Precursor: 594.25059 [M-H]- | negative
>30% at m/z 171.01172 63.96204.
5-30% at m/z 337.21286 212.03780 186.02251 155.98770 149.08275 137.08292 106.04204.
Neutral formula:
C29H37N7O5S
Molecule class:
Organoheterocyclic compounds > Diazanaphthalenes
Which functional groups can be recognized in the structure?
carboxylic acid, methoxy, sulfonamide, benzene ring, pyridine, piperidine, pyrimidine
Resolved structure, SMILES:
n1c(C)nc(NCC(NS(=O)(=O)c2ccc(OC)cc2)C(=O)O)c(C)c1N1CCC(c2ccc3c(n2)NCCC3)CC1
Which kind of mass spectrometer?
Orbitrap ID-X
Collision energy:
NCE 60
